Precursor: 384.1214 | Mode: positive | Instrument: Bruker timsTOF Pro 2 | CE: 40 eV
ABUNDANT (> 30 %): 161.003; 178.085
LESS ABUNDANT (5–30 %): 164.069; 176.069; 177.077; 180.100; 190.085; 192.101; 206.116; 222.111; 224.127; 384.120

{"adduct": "[M+H]+", "formula": "C14H20F3N3O4S", "smiles": "N1(S(=O)(=O)c2c(N)noc2C)CCC(C(F)(F)F)C2(CCOCC2)C1", "name": "5-methyl-4-{[5-(trifluoromethyl)-9-oxa-2-azaspiro[5.5]undecan-2-yl]sulfonyl}-1,2-oxazol-3-amine"}
